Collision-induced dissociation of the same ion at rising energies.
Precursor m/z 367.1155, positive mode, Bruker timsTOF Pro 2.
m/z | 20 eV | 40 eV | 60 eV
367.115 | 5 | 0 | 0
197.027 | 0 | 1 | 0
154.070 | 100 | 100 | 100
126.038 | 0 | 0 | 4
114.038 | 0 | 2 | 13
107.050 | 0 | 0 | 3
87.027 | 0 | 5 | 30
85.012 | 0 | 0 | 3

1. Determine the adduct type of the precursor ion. [M+H]+
2. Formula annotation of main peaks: 154.070 C8H12NS+; 114.038 C5H8NS+
3. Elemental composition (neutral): C17H22N2O3S2
4. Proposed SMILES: Cc1ccc(S(C)(=O)=O)cc1C(=O)NC(C)(C)c1nc(C)c(C)s1
